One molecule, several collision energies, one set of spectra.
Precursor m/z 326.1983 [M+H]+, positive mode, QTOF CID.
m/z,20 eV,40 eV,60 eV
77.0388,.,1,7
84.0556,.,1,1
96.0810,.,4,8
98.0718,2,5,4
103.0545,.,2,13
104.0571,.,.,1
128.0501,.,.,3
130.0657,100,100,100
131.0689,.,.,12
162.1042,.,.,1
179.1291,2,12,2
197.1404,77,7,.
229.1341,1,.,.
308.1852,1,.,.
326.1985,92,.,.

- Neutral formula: C18H23N5O
- SMILES: Cn1cnnc1CC1(O)CCCN(Cc2cccc3[nH]ccc23)C1
- Compound: 1-[(1H-indol-4-yl)methyl]-3-[(4-methyl-4H-1,2,4-triazol-3-yl)methyl]piperidin-3-ol
